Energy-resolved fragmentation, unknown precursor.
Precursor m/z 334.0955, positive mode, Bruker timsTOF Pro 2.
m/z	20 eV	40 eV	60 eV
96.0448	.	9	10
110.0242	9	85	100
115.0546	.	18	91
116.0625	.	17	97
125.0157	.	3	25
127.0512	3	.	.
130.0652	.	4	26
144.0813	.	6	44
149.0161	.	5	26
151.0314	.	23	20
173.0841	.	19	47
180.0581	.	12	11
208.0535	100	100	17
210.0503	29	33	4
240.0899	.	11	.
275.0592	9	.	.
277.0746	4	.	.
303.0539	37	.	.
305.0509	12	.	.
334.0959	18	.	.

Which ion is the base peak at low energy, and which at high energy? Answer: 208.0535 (C11H11ClNO+) and 110.0242 (C5H4NO2+), respectively.
What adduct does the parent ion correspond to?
[M+H]+
For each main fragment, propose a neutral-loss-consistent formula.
303.0539 C15H12ClN2O3+; 208.0535 C11H11ClNO+; 180.0581 C10H11ClN+; 151.0314 C9H8Cl+; 149.0161 C9H6Cl+; 144.0813 C10H10N+; 130.0652 C9H8N+; 125.0157 C7H6Cl+
Top-ranked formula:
C16H16ClN3O3
Give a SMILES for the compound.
Cc1ocnc1C(=O)NC1CC(=O)N(C)C1c1ccc(Cl)cc1
